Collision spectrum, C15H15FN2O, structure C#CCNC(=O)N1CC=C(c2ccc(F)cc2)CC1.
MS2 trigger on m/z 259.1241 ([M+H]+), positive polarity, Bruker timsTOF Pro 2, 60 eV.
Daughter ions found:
{159.061, 6},{146.053, 100},{145.045, 7},{133.045, 21},{127.054, 8},{125.039, 7},{121.044, 6},{120.037, 5},{115.055, 5},{111.056, 8},{109.046, 45},{103.054, 5},{101.039, 12},{83.030, 6},{82.030, 5}
